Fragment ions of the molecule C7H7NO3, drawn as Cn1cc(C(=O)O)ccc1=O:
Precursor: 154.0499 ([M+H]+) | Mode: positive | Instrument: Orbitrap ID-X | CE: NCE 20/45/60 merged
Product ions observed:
42.034 | 25
51.023 | 31
53.038 | 73
65.038 | 33
67.041 | 55 = C4H5N+
78.033 | 43 = C5H4N+
80.049 | 61 = C5H6N+
96.044 | 44 = C5H6NO+
108.044 | 43 = C6H6NO+
110.060 | 94 = C6H8NO+
126.055 | 192 = C6H8NO2+
140.034 | 23 = C6H6NO3+
154.050 | 999 = C7H8NO3+
